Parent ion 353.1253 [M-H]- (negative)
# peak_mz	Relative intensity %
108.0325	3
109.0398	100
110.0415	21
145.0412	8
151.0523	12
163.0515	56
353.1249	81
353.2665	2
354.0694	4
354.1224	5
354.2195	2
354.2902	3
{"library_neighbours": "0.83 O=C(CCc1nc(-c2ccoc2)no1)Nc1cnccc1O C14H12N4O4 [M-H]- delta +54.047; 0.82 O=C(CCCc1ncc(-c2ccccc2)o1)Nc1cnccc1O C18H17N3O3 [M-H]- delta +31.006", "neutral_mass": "354.1328", "formula": "C18H18N4O4", "fragments": "163.0515 C8H7N2O2-; 151.0523 C7H7N2O2-; 145.0412 C8H5N2O-; 109.0398 C5H5N2O-", "name": "N-(3-hydroxypyridin-4-yl)-4-[3-(4-methoxyphenyl)-1,2,4-oxadiazol-5-yl]butanamide", "smiles": "COc1ccc(-c2noc(CCCC(=O)Nc3ccncc3O)n2)cc1", "instrument": "Bruker timsTOF Pro 2", "collision_energy": "20 eV", "ccs": "201.5"}
